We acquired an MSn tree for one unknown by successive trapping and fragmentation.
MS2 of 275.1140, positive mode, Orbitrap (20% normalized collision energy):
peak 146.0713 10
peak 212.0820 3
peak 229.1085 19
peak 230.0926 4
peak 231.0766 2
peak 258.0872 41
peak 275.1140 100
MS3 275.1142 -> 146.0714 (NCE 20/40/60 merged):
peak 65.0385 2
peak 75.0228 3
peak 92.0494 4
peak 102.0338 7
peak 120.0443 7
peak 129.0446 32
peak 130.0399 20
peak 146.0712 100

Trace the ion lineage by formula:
C13H15N4O3+ -(C5H7NO3)-> C8H8N3+
Which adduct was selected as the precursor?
[M+H]+
Chemical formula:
C13H14N4O3
Structure, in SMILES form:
NC(=O)CCC(Nc1ncnc2ccccc12)C(=O)O
